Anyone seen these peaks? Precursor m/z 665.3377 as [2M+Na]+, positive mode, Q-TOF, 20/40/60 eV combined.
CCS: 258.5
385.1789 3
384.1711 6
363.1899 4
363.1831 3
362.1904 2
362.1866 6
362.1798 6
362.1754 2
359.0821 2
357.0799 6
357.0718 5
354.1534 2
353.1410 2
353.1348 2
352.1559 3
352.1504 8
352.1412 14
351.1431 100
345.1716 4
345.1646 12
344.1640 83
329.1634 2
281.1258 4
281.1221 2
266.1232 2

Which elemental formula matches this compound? C18H24FNO3. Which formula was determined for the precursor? C36H48F2N2NaO6+. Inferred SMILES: CC1OCCC1C(=O)NCC1(c2ccc(F)cc2)CCOCC1.
